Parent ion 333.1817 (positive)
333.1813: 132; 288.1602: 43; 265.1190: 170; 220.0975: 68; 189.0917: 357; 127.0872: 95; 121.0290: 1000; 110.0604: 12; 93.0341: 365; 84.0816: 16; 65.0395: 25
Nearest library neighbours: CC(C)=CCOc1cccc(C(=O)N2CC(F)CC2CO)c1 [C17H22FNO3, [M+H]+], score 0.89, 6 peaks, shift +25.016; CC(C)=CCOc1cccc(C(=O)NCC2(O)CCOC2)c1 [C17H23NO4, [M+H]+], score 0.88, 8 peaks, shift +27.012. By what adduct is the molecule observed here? [M+H]+. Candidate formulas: C18H30ClFS (+1.0 ppm), C18H24N2O4 (+2.5 ppm), C12H25N6O3P (+5.6 ppm); 36 CHNOPSFCl formulas within 10 ppm. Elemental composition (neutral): C18H24N2O4. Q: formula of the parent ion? C18H25N2O4+. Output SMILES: OC1(C(N)=O)CCCN(C(=O)c2cccc(OCC=C(C)C)c2)C1. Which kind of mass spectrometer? Bruker timsTOF Pro 2. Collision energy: 20/40/60 eV combined. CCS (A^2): 185.4.
